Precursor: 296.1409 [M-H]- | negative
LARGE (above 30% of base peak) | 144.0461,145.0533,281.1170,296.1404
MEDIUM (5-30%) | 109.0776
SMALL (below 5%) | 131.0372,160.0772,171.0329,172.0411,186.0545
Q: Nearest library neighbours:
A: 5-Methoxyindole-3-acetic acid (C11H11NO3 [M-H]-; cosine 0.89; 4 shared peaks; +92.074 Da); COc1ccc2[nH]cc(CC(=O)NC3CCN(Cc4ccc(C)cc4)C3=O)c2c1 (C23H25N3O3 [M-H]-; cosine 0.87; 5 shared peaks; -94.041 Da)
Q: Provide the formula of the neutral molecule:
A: C17H19N3O2
Q: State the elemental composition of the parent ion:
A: C17H18N3O2-
Q: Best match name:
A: 2-(4-methoxy-1H-indol-3-yl)-N-[2-(1H-pyrrol-2-yl)ethyl]acetamide
Q: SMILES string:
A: COc1cccc2[nH]cc(CC(=O)NCCc3ccc[nH]3)c12
Q: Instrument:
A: Bruker timsTOF Pro 2
Q: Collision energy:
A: stepped 20/40/60 eV
Q: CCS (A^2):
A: 165.7
